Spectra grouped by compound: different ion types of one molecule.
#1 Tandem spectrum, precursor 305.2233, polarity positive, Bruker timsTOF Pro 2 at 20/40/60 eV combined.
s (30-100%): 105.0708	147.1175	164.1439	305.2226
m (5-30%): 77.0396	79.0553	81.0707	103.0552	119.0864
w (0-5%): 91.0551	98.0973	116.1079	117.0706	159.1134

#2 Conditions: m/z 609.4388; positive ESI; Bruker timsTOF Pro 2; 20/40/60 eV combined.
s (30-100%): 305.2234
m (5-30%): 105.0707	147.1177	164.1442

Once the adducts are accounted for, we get 304.2160 from 305.2233 as [M+H]+; 304.2158 from 609.4388 as [2M+H]+.
Q: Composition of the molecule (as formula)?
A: C18H28N2O2
Q: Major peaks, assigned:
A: from the [M+H]+ precursor, 164.1439 C11H18N+, 147.1175 C11H15+, 119.0864 C9H11+, 81.0707 C6H9+, 79.0553 C6H7+
Q: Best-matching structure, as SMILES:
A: Cc1cccc(C(C)(C)CNC(=O)NC2CCC(O)CC2)c1
